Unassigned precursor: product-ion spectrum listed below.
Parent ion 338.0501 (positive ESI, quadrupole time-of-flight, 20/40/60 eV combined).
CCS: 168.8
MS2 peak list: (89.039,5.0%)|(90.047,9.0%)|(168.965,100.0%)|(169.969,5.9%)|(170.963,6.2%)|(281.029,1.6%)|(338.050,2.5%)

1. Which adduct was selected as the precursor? [M+H]+
2. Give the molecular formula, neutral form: C14H16BrN3O2
3. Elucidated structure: Cc1noc(C)c1NC(=O)N(C)Cc1ccc(Br)cc1
